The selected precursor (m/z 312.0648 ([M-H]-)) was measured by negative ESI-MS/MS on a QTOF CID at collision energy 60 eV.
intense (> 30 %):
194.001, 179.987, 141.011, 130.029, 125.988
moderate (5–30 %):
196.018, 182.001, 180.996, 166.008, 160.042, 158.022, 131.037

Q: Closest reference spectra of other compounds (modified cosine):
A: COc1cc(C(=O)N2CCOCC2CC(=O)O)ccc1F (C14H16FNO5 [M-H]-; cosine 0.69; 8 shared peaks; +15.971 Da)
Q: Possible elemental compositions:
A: C14H16ClNO5 (+1.2 ppm), C18H10F3NO (+2.0 ppm), C8H8F5N7O (+3.3 ppm), C13H17ClN3O2P (-8.4 ppm), C7H16ClF4N5S (-9.7 ppm); 62 CHNOPSFCl formulas within 10 ppm
Q: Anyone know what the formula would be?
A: C14H16ClNO5
Q: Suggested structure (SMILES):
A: COc1cc(C(=O)N2CCOCC2CC(=O)O)ccc1Cl
